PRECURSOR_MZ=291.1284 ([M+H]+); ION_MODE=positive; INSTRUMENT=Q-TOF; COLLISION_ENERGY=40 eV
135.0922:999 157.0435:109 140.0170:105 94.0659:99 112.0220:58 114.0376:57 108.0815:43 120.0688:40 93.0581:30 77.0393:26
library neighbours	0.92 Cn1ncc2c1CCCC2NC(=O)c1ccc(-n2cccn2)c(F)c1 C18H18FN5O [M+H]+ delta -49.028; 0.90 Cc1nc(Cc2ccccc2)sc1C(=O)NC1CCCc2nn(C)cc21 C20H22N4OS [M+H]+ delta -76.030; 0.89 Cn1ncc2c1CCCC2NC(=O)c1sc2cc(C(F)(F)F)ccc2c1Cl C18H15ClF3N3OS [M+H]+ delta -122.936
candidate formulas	C6H20ClFN8S (+2.4 ppm), C14H18N4OS (+3.4 ppm), C10H18N4O6 (-5.2 ppm), C11H16F2N4O3 (+7.2 ppm); 29 CHNOPSFCl formulas within 10 ppm
formula	C14H18N4OS
fragments	157.0435 C6H9N2OS+; 140.0170 C6H6NOS+; 135.0922 C8H11N2+; 120.0688 C7H8N2+; 114.0376 C5H8NS+; 112.0220 C5H6NS+; 108.0815 C7H10N+; 94.0659 C6H8N+
name	2,4-dimethyl-N-(1-methyl-4,5,6,7-tetrahydro-1H-indazol-4-yl)-1,3-thiazole-5-carboxamide
smiles	Cc1nc(C)c(C(=O)NC2CCCc3c2cnn3C)s1
